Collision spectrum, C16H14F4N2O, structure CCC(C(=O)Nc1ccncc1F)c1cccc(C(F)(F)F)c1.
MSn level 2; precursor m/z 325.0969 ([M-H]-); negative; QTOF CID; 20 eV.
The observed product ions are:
mz,intensity,formula
171.0420,30,C9H6F3-
187.0739,956,C10H10F3-
305.0914,307,C16H12F3N2O-
325.0971,999,C16H13F4N2O-
Collision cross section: 172.9
